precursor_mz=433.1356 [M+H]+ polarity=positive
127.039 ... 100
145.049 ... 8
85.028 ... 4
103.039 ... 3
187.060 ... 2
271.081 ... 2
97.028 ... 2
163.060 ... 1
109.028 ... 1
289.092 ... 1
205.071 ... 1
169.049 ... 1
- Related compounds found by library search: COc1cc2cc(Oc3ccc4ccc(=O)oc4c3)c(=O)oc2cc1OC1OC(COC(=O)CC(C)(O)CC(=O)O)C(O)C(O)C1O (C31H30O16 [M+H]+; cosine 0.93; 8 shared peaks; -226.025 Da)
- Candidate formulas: C11H26FN8O3PS2 (-1.8 ppm), C16H21FN4O9 (-2.2 ppm), C18H24O12 (+3.6 ppm), C20H22ClFN6S (-3.7 ppm), C18H23F3N4OS2 (+4.1 ppm); 122 CHNOPSFCl formulas within 5 ppm
- Formula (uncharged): C18H24O12
- Which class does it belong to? Lipids and lipid-like molecules > Saccharolipids
- Which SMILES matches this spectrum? Cc1occc(=O)c1OC1OC(COC(=O)CC(C)(O)CC(=O)O)C(O)C(O)C1O
- What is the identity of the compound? Licoagroside B
- Instrument: Orbitrap ID-X
- Collision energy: 20% (normalized)
